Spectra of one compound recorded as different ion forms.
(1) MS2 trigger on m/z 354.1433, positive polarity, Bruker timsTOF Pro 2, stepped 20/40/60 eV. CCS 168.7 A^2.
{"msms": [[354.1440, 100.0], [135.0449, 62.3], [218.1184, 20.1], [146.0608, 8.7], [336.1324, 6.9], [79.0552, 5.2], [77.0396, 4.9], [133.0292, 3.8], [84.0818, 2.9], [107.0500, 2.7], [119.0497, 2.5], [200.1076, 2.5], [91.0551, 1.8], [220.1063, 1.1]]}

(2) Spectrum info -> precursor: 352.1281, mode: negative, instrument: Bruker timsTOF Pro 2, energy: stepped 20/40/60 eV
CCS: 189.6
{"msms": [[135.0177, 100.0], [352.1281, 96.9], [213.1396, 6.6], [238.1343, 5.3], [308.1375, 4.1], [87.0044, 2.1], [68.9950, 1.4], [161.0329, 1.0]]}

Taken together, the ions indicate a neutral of 353.1360 from 354.1433 as [M+H]+, 353.1354 from 352.1281 as [M-H]-.
{"formula": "C17H18F3N3O2", "fragments": "from the [M+H]+ precursor, 336.1324 C17H17F3N3O+, 218.1184 C13H16NO2+, 135.0449 C8H7O2+, 133.0292 C8H5O2+", "smiles": "O=C(O)c1ccccc1CN1CCC(n2ccc(C(F)(F)F)n2)CC1", "name": "2-({4-[3-(trifluoromethyl)-1H-pyrazol-1-yl]piperidin-1-yl}methyl)benzoic acid"}
